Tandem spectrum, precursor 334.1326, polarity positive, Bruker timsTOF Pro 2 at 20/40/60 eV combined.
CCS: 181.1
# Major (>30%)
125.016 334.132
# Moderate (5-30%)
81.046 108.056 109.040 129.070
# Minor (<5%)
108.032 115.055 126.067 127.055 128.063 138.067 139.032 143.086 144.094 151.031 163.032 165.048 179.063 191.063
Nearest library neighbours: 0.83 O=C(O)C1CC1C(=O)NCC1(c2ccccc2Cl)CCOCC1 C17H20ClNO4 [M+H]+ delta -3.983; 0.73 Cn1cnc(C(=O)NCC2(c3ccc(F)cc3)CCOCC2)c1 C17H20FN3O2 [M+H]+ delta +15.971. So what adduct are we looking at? [M+H]+. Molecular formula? C17H20ClN3O2. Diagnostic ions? 125.016 = chlorobenzyl. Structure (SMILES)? O=C(Cc1ncc[nH]1)NCC1(c2ccccc2Cl)CCOCC1.
